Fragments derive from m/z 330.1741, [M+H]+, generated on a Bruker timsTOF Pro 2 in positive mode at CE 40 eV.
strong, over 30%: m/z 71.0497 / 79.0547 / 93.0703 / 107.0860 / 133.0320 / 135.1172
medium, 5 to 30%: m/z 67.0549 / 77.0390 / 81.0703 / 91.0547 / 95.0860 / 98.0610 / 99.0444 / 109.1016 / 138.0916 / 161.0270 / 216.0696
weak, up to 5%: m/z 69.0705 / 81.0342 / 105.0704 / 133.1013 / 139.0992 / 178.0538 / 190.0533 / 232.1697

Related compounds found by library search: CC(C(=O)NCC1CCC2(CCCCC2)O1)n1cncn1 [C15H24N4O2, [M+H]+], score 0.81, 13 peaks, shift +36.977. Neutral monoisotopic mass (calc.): 329.1661. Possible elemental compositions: C16H27NO4S (+2.3 ppm), C18H29Cl2N (-2.7 ppm), C13H26ClF2N3O2 (-4.1 ppm), C17H20FN5O (+5.0 ppm), C14H24FN5OS (-5.3 ppm); 33 CHNOPSFCl formulas within 10 ppm. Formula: C16H27NO4S. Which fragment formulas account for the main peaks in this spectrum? 135.1172 C10H15+, 107.0860 C8H11+, 93.0703 C7H9+. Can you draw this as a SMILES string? CS(=O)(=O)C1(C(=O)NCC2CCC3(CCCCC3)O2)CCC1. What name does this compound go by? 1-methanesulfonyl-N-({1-oxaspiro[4.5]decan-2-yl}methyl)cyclobutane-1-carboxamide.
